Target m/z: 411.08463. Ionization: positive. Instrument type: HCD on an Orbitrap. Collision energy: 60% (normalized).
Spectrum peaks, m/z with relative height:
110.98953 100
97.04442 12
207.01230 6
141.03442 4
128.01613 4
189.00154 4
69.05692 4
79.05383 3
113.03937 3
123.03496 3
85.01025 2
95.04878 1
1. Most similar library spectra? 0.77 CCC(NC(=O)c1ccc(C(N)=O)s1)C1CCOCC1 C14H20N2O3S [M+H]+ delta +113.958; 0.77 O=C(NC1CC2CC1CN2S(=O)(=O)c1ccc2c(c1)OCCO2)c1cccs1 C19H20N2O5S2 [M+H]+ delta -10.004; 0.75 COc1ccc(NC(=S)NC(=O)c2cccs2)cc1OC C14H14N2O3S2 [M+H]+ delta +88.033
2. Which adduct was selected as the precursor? [M+H]+
3. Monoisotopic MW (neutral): 410.0770
4. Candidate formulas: C18H19FN2O4S2 (+0.8 ppm), C19H18ClF2N2O2P (+2.7 ppm), C16H24FO5PS2 (-3.2 ppm); 125 CHNOPSFCl formulas within 5 ppm
5. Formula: C18H19FN2O4S2
6. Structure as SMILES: c1csc(C(=O)NC2CC3CC2CN3S(=O)(=O)c2cc(F)ccc2OC)c1
